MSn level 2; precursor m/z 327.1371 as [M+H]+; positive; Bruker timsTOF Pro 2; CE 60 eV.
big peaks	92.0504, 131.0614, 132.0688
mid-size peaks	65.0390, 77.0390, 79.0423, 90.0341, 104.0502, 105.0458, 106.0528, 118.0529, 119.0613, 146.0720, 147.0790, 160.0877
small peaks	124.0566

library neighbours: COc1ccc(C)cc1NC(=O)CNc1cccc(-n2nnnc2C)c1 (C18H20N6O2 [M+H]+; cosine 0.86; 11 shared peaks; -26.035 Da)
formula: C16H15FN6O
fragments: 124.0566 C7H7FN+; 90.0341 C6H4N+; 77.0390 C6H5+
diagnostic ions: 77.0390 = phenyl
smiles: Cc1nnnn1-c1cccc(NCC(=O)Nc2ccccc2F)c1
